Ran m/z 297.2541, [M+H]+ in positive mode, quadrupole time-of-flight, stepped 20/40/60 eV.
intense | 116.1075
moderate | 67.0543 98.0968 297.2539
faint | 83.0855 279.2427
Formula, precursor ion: C17H33N2O2+
Exercise: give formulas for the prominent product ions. 116.1075 C6H14NO+; 98.0968 C6H12N+; 67.0543 C5H7+
Identify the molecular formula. C17H32N2O2
Substructure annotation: alcohol; urea
Structure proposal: C1(O)CC(CN(C)C(=O)NC(C)CCC2CCCCC2)C1
